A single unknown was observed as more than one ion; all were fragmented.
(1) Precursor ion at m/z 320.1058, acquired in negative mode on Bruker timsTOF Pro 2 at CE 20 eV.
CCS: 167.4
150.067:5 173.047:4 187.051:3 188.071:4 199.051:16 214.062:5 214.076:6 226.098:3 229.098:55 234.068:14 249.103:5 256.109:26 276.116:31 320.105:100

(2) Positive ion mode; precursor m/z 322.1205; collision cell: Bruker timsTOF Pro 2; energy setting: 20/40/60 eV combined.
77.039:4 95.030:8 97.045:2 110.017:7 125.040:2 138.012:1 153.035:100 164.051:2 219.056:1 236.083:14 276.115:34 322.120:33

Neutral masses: 321.1131 from 320.1058 as [M-H]-; 321.1132 from 322.1205 as [M+H]+.
Formula	C15H16FN3O4
Fragments	from the [M-H]- precursor, 276.116 C14H15FN3O2-, 256.109 C14H14N3O2-, 234.068 C11H9FN3O2-, 214.062 C11H8N3O2-, 199.051 C11H7N2O2-
Smiles	COc1ccc(C(=O)Nc2cnn(C(C)(C)C(=O)O)c2)c(F)c1
Name	2-[4-(2-fluoro-4-methoxybenzamido)-1H-pyrazol-1-yl]-2-methylpropanoic acid
